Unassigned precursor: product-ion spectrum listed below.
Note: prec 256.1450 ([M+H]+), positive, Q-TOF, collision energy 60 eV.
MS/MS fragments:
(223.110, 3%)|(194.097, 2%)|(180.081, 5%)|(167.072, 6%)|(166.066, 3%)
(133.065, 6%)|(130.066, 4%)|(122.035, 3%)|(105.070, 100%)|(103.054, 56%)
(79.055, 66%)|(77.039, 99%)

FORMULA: C15H17N3O
SMILES: Cc1ccc(C)c(C(=O)Nc2cc3n(n2)CCC3)c1
NAME: 2,5-dimethyl-N-{4H,5H,6H-pyrrolo[1,2-b]pyrazol-2-yl}benzamide
